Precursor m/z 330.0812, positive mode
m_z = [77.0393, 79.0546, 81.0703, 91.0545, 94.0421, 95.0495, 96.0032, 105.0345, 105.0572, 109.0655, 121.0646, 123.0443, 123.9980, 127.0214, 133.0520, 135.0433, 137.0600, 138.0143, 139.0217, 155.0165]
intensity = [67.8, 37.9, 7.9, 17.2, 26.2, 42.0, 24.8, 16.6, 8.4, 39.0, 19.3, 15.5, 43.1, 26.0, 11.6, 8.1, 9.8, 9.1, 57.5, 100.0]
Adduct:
[M+H]+
From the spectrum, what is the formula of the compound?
C14H16FNO5S
Assign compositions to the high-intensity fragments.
155.0165 C7H7O2S+; 139.0217 C7H7OS+; 123.9980 C6H4OS+
What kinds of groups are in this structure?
carboxylic acid; methoxy; sulfonamide; benzene ring
Inferred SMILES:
COc1ccc(S(=O)(=O)N2CCC=C(F)C2)c(CC(=O)O)c1
Instrument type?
Bruker timsTOF Pro 2
Energy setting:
60 eV
Collision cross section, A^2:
164.5
